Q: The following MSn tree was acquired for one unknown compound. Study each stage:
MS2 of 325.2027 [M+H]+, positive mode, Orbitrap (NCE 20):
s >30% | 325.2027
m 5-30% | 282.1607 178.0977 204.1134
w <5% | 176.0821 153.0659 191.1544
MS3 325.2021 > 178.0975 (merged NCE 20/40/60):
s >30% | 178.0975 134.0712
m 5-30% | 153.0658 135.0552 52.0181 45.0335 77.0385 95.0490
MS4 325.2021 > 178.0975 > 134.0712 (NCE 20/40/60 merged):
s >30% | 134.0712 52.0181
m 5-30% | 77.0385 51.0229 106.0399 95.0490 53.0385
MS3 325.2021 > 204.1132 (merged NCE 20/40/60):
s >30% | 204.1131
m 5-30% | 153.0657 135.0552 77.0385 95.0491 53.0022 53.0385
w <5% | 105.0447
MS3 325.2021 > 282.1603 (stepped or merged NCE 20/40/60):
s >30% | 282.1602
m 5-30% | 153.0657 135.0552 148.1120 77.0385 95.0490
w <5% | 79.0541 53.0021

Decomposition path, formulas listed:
C19H25N4O+ -(C10H13N)-> C9H12N3O+ -(C2H4O)-> C7H8N3+
C19H25N4O+ -(C8H11N)-> C11H14N3O+
C19H25N4O+ -(C2H5N)-> C17H20N3O+
1. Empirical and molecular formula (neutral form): C19H24N4O
2. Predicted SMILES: Cc1cccc(N2CCN(C(=O)c3cc(C4CC4)[nH]n3)CC2)c1C
3. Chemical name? 1-(3-CYCLOPROPYL-1H-PYRAZOLE-5-CARBONYL)-4-(2,3-DIMETHYLPHENYL)PIPERAZINE
